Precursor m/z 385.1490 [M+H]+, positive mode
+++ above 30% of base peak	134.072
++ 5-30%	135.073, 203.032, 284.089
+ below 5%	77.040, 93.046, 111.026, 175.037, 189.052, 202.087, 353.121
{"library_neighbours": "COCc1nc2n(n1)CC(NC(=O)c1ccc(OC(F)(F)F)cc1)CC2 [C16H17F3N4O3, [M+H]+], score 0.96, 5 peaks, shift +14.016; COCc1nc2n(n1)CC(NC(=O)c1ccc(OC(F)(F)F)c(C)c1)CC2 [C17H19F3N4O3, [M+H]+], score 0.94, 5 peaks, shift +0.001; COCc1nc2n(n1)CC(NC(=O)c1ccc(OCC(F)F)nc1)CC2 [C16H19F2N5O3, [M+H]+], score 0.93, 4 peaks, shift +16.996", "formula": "C17H19F3N4O3", "fragments": "203.032 C9H6F3O2+", "groups": "amide; methoxy; benzene ring; trifluoromethyl", "smiles": "c12nc(COC)nn1CC(NC(=O)c1cccc(OCC(F)(F)F)c1)CC2", "instrument": "Bruker timsTOF Pro 2", "collision_energy": "40 eV", "ccs": "193.3"}
